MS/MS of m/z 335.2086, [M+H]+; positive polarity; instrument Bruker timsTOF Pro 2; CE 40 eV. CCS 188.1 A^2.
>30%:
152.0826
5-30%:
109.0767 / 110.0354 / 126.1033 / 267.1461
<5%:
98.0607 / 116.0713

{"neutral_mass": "334.2005", "precursor_ion": "C17H27N4O3+", "fragments": "267.1461 C12H19N4O3+, 152.0826 C7H10N3O+, 126.1033 C6H12N3+, 109.0767 C6H9N2+", "formula": "C17H26N4O3", "rdbe": "7", "groups": "carboxylic acid, urea, pyrazole", "smiles": "CCCc1c(NC(=O)NC2CC(C(=O)O)C2)cnn1C1CCCC1", "name": "(1r,3r)-3-{[(1-cyclopentyl-5-propyl-1H-pyrazol-4-yl)carbamoyl]amino}cyclobutane-1-carboxylic acid"}
